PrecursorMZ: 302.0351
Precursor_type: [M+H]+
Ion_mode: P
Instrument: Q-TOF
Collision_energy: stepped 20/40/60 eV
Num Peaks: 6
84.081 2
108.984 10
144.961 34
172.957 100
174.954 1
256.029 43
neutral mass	301.0272
precursor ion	C13H14Cl2NO3+
formula	C13H13Cl2NO3
smiles	O=C(NC1(C(=O)O)CCCC1)c1cc(Cl)ccc1Cl
